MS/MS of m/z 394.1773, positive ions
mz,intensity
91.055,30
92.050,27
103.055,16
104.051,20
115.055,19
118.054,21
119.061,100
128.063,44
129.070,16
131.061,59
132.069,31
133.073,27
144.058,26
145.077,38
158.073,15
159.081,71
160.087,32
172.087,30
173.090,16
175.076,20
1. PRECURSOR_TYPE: [M+H]+
2. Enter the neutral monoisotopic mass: 393.1689
3. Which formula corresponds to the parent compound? C22H23N3O4
4. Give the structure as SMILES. CCc1ccc2c(CN3CCN(c4ccccc4[N+](=O)[O-])CC3)cc(=O)oc2c1
5. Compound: 7-ethyl-4-{[4-(2-nitrophenyl)piperazin-1-yl]methyl}-2H-chromen-2-one
6. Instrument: Bruker timsTOF Pro 2
7. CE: 60 eV
8. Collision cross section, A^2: 198.1
